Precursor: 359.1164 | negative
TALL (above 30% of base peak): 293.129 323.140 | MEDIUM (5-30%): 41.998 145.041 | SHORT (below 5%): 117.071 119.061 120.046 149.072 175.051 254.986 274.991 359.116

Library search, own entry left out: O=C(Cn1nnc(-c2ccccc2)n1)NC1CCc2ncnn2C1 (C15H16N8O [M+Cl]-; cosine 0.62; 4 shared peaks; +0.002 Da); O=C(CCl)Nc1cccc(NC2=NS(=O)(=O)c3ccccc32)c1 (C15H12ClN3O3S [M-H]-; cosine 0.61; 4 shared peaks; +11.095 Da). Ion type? [M+Cl]-. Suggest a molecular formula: C19H20N2O3. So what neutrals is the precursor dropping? ClH (hydrogen chloride) to 323.140. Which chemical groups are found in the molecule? amide; benzene ring; pyridine. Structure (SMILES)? c1c(NC(=O)c2cccc(C3CCOC3)c2)cnc2c1COCC2. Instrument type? Orbitrap ID-X, MSn scans merged into one pseudo-MS2. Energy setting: stepped or merged NCE 15/20/40/60.
